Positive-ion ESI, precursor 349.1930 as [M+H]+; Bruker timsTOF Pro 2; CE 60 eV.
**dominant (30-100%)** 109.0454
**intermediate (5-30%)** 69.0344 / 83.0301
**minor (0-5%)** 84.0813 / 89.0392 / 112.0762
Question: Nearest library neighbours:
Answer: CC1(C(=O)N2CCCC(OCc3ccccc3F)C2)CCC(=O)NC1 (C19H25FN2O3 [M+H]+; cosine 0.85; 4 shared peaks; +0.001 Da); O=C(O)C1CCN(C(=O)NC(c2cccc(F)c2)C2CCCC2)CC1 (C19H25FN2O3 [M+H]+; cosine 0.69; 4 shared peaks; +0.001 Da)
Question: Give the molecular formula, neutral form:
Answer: C19H25FN2O3
Question: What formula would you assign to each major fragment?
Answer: 109.0454 C7H6F+, 69.0344 C4H5O+
Question: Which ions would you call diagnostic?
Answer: 109.0454 = fluorobenzyl
Question: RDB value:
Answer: 8
Question: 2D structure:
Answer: O=C(C1CC(C)CC(=O)N1)N1CCC(OCc2ccc(F)cc2)CC1
